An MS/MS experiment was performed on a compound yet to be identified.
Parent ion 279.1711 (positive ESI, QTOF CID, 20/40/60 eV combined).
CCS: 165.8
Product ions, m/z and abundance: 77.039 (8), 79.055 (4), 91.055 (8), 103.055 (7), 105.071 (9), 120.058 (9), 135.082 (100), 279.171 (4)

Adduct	[M+H]+
Formula	C15H22N2O3
Name	(2R,3S)-4-[(3-methoxy-4-methylphenyl)methyl]-2-methylmorpholine-3-carboxamide
Smiles	COc1cc(CN2CCOC(C)C2C(N)=O)ccc1C
